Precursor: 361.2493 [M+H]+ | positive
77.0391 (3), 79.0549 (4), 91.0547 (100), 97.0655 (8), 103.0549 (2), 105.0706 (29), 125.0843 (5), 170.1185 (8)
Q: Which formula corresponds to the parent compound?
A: C21H32N2O3
Q: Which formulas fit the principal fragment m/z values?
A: 170.1185 C9H16NO2+, 125.0843 C7H11NO+, 105.0706 C8H9+, 97.0655 C6H9O+, 91.0547 C7H7+
Q: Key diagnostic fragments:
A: 91.0547 = benzyl/tropylium; 77.0391 = phenyl
Q: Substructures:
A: amide; tertiary amine; benzene ring; morpholine
Q: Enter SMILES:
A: C(C(C)C)C(NC(=O)CN1CCOC2(CCOCC2)C1)c1ccccc1
Q: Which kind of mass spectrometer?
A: Bruker timsTOF Pro 2
Q: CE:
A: 60 eV
Q: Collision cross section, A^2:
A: 196.8
